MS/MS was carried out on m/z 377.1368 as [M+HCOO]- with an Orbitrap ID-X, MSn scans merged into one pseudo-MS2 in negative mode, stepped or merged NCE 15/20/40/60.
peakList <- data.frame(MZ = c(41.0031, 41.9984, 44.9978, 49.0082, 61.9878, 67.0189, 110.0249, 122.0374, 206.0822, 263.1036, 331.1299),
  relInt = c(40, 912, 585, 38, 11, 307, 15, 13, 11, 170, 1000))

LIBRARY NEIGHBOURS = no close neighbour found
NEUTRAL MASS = 332.1372
FORMULA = C17H20N2O5
FRAGMENTS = 331.1299 C17H19N2O5-, 67.0189 C4H3O-, 41.9984 CNO-
DIAGNOSTIC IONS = 41.9984 = cyanate
GROUPS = amide, methoxy, benzene ring, furan
SMILES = COc1cc(OC)cc(C(=O)NCCCNC(=O)c2ccco2)c1
NAME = N-{3-[(3,5-dimethoxybenzoyl)amino]propyl}-2-furamide
